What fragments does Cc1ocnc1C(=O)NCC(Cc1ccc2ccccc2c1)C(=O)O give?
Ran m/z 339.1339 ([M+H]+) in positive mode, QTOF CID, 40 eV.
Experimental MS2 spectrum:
peak_mz, Relative intensity %, Annotation
195.081, 100, C14H11O+
167.086, 69, C13H11+
110.024, 66, C5H4NO2+
152.063, 12, C12H8+
141.071, 12, C11H9+
165.070, 10, C13H9+
166.078, 5, C13H10+
139.051, 5, C6H7N2O2+
127.051, 2, C5H7N2O2+
CCS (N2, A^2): 172.5
